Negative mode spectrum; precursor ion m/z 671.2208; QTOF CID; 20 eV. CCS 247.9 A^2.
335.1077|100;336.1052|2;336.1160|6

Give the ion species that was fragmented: [2M-H]-
Which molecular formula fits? C16H20N2O4S
Write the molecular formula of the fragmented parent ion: C32H39N4O8S2-
